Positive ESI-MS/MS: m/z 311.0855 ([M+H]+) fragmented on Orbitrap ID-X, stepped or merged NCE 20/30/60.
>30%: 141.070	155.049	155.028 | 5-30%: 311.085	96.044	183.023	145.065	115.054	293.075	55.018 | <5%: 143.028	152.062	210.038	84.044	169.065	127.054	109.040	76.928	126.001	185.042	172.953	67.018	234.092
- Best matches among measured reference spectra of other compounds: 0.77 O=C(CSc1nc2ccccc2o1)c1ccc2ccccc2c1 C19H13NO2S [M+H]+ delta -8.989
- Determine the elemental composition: C17H14N2O2S
- Fragment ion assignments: 155.049 C11H7O+; 155.028 C6H7N2OS+; 141.070 C11H9+
- What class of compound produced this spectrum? Benzenoids / Naphthalenes
- Detected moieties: ketone; thioether; benzene ring; pyrimidine
- Write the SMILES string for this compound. Cc1cc(=O)nc(SCC(=O)c2cccc3ccccc23)[nH]1
